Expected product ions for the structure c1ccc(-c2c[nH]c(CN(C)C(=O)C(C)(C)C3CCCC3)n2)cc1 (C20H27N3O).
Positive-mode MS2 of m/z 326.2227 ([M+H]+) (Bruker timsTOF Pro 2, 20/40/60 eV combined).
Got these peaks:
high [above 30% of base peak]: m/z 157.077
mid [5-30%]: m/z 111.117	170.155	103.055	326.223	69.070
low [below 5%]: m/z 130.066
